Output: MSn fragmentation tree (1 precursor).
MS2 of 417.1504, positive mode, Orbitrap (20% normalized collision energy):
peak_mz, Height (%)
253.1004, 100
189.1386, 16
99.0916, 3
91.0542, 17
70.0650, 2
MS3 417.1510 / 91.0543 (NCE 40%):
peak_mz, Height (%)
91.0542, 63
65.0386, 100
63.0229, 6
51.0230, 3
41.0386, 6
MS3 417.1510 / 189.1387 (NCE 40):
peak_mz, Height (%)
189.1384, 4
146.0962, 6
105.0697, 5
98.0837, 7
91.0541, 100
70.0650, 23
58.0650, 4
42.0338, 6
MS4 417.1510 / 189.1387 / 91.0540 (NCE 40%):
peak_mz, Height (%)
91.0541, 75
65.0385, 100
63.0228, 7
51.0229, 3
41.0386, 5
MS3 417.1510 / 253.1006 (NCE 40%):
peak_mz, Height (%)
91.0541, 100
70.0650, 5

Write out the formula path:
C19H22FN6O2S+, minus C12H15FN6O2S gives C7H7+
C19H22FN6O2S+, minus C7H5FN4 gives C12H17N2O2S+
{"adduct": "[M+H]+", "formula": "C19H21FN6O2S", "smiles": "O=S(=O)(Cc1ccccc1)N1CCN(Cc2nnnn2-c2cccc(F)c2)CC1"}
